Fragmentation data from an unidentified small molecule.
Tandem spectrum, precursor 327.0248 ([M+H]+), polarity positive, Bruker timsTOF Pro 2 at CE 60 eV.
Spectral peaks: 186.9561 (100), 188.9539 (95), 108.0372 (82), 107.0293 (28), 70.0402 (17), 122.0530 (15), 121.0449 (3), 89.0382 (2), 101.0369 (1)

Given [M+H]+, one obtains M = 327.0248 - 1.0073 = 326.0175 Da.
Allowing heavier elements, C12H12BrFN4O fits at -1.0 ppm (RDBE 8).
Top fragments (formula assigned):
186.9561 C7H5BrF+, loss of C5H8N4O
108.0372 C7H5F+, loss of C5H8BrN4O
107.0293 C7H4F+, loss of C5H9BrN4O
70.0402 C2H4N3+, loss of C10H9BrFNO
Annotation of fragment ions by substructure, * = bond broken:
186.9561 *Cc1cc(Br)ccc1F
108.0372 *Cc1cc(*)ccc1F
107.0293 *Cc1cc(*)ccc1F
70.0402 *n1cncn1
We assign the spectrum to N-[(5-bromo-2-fluorophenyl)methyl]-2-(1H-1,2,4-triazol-1-yl)propanamide, formula C12H12BrFN4O, SMILES CC(C(=O)NCc1cc(Br)ccc1F)n1cncn1.
